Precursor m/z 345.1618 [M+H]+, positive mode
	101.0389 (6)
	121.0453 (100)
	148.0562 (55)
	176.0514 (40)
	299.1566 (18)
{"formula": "C19H21FN2O3", "groups": "carboxylic acid, tertiary amine, benzene ring, pyrrolidine, aryl fluoride", "smiles": "O=C(O)C1CC2CCCCC2N1Cc1coc(-c2cccc(F)c2)n1", "instrument": "Bruker timsTOF Pro 2", "collision_energy": "40 eV", "ccs": "181.4"}
